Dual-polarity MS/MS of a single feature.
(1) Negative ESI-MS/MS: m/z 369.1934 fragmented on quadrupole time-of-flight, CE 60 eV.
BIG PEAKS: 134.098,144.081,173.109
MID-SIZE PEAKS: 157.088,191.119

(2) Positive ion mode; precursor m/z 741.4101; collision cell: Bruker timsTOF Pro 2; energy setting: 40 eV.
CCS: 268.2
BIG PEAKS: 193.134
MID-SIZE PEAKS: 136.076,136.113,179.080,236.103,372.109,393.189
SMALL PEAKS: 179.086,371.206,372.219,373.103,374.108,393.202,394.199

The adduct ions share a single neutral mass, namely 370.2007 from 369.1934 as [M-H]-, 370.2014 from 741.4101 as [2M+H]+.
Deduce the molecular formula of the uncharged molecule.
C20H26N4O3
Formula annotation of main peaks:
from the [M-H]- precursor, 191.119 C11H15N2O-, 173.109 C11H13N2-, 144.081 C10H10N-, 134.098 C9H12N-
SMILES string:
CCOc1ncccc1CNC(=O)NCC(=O)Nc1c(C)cc(C)cc1C
